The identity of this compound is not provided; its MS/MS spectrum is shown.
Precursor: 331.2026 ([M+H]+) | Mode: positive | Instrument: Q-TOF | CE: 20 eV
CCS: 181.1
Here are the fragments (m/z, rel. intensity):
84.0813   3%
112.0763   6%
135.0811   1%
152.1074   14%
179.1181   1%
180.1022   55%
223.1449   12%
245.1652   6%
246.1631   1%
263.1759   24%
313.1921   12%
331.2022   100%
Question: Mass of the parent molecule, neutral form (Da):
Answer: 330.1943
Question: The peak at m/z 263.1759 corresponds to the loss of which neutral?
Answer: C4H4O
Question: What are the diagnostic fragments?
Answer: 84.0813 = tetrahydropyridinium (piperidine type)
Question: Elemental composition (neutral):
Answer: C19H26N2O3
Question: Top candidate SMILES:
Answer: O(CCNC(=O)C1CCCN(C(=O)C2CC2)C1)c1ccc(C)cc1
